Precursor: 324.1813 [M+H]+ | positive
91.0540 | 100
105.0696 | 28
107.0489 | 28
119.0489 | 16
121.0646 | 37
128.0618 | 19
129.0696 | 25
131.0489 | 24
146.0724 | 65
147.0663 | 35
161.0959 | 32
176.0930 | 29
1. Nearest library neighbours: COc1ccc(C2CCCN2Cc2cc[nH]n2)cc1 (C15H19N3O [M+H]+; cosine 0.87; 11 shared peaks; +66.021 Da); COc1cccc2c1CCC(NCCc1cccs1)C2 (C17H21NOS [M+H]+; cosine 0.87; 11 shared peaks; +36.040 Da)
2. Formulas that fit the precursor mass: C18H29NS2 (-0.4 ppm), C14H26FNO6 (-1.2 ppm), C18H21N5O (-1.8 ppm), C17H25NO5 (+2.3 ppm), C10H23ClFN9 (-2.7 ppm); 11 CHNOPSFCl formulas within 5 ppm
3. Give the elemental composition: C18H21N5O
4. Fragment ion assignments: 176.0930 C8H10N5+; 161.0959 C11H13O+; 147.0663 C7H7N4+; 129.0696 C10H9+; 121.0646 C8H9O+; 107.0489 C7H7O+; 105.0696 C8H9+; 91.0540 C7H7+
5. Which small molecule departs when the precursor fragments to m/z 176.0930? C10H12O
6. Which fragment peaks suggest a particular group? 91.0540 = benzyl/tropylium
7. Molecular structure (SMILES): COc1cccc(C2CCCN2c2nc(C)nc3c2cnn3C)c1
8. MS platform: Orbitrap ID-X
9. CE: 60% (normalized)
